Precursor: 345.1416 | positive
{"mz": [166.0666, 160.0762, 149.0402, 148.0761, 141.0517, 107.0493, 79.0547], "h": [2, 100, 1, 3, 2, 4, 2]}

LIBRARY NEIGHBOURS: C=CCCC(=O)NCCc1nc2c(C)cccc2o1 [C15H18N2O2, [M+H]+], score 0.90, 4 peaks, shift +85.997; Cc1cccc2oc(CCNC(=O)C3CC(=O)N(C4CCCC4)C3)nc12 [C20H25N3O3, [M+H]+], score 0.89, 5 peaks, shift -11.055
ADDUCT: [M+H]+
CANDIDATE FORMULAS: C10H21FN4O8 (-0.1 ppm), C20H22FO2P (+0.5 ppm), C14H24N4O2S2 (+0.7 ppm), C19H18F2N2O2 (+2.0 ppm), C13H28O6S2 (+4.6 ppm); 72 CHNOPSFCl formulas within 10 ppm
FORMULA: C19H18F2N2O2
FRAGMENTS: 160.0762 C10H10NO+; 148.0761 C9H10NO+
SMILES: Cc1cccc2oc(CCNC(=O)Cc3cccc(C(F)F)c3)nc12
INSTRUMENT: Bruker timsTOF Pro 2
COLLISION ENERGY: 40 eV
CCS: 176.0
